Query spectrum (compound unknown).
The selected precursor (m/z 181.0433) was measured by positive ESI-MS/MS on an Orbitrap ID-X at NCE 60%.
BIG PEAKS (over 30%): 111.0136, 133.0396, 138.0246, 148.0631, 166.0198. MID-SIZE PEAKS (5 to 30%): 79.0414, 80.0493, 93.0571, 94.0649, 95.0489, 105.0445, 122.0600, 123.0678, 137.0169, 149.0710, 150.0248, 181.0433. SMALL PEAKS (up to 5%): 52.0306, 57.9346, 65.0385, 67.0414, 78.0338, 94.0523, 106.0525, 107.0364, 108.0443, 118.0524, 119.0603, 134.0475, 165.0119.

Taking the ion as [M+H]+, the neutral mass is 181.0433 - 1.0073 = 180.0360 Da.
The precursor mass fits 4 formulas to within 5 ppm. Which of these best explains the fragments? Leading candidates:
C8H8N2OS +1.6 ppm, 100%
C7H10ClFO2 +3.8 ppm, 39%
C5H9FN2O2S -4.7 ppm, 14%
C6H10FO3P +4.8 ppm, 2%
Final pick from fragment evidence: C8H8N2OS, at +1.6 ppm, RDBE 6.
Peak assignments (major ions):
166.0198 C7H6N2OS+, loss of a methyl radical (CH3)
165.0119 C7H5N2OS+, loss of CH4
150.0248 C7H6N2S+, loss of CH3O
138.0246 C6H6N2S+, loss of C2H3O
137.0169 C6H5N2S+, loss of C2H4O
Possible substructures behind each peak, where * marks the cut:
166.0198 *Oc1ccc2[nH]c(=S)[nH]c2c1
165.0119 *Oc1ccc2[nH]c(=S)[nH]c2c1
150.0248 *c1ccc2[nH]c(=S)[nH]c2c1
Chemotaxonomic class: Benzimidazoles
These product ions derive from COc1ccc2[nH]c(=S)[nH]c2c1, molecular formula C8H8N2OS.
